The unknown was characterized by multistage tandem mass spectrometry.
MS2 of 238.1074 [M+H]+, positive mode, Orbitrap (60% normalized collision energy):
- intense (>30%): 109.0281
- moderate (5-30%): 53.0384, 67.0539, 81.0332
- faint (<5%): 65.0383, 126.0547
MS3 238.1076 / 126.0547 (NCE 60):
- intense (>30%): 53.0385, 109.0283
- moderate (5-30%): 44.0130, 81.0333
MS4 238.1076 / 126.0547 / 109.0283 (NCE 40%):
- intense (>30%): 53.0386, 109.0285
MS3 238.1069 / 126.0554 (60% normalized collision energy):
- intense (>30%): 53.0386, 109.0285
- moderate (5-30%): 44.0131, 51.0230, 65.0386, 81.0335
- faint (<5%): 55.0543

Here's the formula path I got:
C12H16NO4+, minus C6H8O2 gives C6H8NO2+, minus H3N gives C6H5O2+
{"formula": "C12H15NO4", "smiles": "C1CC(NC(=O)c2occc2C)CC1C(=O)O"}
